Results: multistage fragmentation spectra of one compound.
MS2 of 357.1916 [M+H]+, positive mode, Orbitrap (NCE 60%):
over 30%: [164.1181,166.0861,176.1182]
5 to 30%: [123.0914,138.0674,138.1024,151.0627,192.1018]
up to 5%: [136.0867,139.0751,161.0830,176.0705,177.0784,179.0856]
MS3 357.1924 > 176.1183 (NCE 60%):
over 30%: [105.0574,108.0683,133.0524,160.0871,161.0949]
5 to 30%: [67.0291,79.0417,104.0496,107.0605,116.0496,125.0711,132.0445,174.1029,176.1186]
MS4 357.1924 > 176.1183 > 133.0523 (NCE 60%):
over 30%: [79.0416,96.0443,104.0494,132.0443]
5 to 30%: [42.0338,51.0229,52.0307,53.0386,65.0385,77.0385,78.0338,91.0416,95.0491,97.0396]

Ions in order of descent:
C19H25N4O3+ -(C9H11NO3)-> C10H14N3+
- Identify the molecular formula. C19H24N4O3
- Resolved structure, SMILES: COc1cc(OC)cc(N2CCC(N(C)c3nc(C)cc(C)n3)C2=O)c1
